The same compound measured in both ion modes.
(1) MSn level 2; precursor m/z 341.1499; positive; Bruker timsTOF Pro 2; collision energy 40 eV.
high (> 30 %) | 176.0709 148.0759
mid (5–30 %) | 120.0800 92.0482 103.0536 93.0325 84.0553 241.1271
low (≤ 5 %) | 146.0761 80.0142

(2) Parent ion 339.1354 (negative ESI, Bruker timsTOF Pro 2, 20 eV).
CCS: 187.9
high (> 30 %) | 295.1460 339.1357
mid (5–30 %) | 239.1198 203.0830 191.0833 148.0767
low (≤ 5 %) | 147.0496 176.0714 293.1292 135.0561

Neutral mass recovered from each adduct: 340.1426 from 341.1499 as [M+H]+, 340.1427 from 339.1354 as [M-H]-.
Question: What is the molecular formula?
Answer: C19H20N2O4
Question: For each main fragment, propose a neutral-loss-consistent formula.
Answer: from the [M-H]- precursor, 295.1460 C18H19N2O2-, 239.1198 C15H15N2O-, 203.0830 C11H11N2O2-, 191.0833 C10H11N2O2-, 148.0767 C9H10NO-
Question: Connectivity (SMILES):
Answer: CCC(=O)Nc1cccc(C(=O)NC(Cc2ccccc2)C(=O)O)c1
